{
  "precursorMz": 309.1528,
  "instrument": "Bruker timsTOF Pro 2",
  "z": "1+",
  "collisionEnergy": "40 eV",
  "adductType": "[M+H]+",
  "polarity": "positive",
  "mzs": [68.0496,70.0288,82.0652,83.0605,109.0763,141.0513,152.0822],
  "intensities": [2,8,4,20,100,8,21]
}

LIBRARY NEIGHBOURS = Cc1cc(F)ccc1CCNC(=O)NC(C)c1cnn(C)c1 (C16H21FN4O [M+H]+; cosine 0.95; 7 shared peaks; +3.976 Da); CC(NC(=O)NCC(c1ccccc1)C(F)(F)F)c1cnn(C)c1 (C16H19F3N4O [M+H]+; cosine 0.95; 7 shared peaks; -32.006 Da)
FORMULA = C15H18F2N4O
FRAGMENTS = 152.0822 C7H10N3O+, 141.0513 C8H7F2+, 109.0763 C6H9N2+, 83.0605 C4H7N2+, 70.0288 C3H4NO+
GROUPS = urea; benzene ring; pyrazole; aryl fluoride
SMILES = CC(NC(=O)NC(C)c1ccc(F)cc1F)c1cnn(C)c1
